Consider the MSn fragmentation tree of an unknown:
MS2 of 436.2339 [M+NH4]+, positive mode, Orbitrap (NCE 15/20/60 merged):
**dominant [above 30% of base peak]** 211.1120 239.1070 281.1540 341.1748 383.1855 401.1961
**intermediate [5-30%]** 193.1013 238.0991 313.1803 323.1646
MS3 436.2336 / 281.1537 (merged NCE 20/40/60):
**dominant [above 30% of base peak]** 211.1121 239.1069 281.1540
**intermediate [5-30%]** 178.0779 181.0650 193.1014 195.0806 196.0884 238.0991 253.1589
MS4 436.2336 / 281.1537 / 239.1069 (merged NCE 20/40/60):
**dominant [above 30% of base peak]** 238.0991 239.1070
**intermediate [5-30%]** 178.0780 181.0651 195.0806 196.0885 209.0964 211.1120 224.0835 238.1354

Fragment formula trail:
C23H34NO7+, minus C4H13NO5 gives C19H21O2+, minus C3H6 gives C16H15O2+
Neutral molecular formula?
C23H30O7
Structure, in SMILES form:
COC(=O)C1(C)CCC(=O)C2(C)c3c(O)cc(C(C)C)cc3C(O)C(OC(C)=O)C12
